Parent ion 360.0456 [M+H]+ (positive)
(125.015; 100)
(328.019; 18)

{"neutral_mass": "359.0383", "candidate_formulas": "C18H14ClNO3S (+0.1 ppm), C16H10FN3O4S (+2.0 ppm), C15H12ClF2NO5 (+3.1 ppm); 63 CHNOPSFCl formulas within 5 ppm", "formula": "C18H14ClNO3S", "diagnostic_ions": "125.015 = chlorobenzyl", "smiles": "c1cccc2c1C(=O)C(C(=O)OC)C(SCc1ccccc1Cl)=N2", "name": "methyl 2-{[(2-chlorophenyl)methyl]sulfanyl}-4-oxo-1,4-dihydroquinoline-3-carboxylate", "instrument": "Orbitrap ID-X", "collision_energy": "NCE 30"}
